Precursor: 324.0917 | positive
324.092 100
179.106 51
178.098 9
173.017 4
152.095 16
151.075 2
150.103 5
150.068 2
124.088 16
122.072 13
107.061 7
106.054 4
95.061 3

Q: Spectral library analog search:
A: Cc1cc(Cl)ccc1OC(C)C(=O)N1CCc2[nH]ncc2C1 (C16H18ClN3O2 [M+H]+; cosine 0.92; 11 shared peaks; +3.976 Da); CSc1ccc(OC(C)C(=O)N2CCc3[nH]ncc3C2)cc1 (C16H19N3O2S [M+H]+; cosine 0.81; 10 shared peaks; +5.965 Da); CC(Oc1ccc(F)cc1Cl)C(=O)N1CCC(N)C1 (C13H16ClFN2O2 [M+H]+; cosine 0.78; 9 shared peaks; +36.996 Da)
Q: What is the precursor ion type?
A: [M+H]+
Q: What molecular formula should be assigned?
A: C15H15ClFN3O2
Q: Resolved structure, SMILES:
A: c1(OC(C)C(=O)N2CCc3[nH]ncc3C2)ccc(F)cc1Cl
Q: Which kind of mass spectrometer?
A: Bruker timsTOF Pro 2
Q: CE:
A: 20 eV
Q: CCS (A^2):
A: 170.6
